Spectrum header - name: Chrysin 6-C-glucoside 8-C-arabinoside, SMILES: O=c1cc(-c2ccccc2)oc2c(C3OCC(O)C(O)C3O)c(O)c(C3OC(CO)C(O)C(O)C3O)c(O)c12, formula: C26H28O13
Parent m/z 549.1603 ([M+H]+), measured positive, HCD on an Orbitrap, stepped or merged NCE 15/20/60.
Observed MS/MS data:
279.0653 [97],
291.0654 [75],
305.0809 [56],
309.0757 [82],
321.0758 [58],
333.0752 [46],
363.0856 [40],
381.0966 [41],
429.1173 [56],
441.1174 [56],
453.1176 [49],
465.1173 [41],
483.1280 [37],
513.1381 [41],
531.1482 [100],
549.1590 [71]
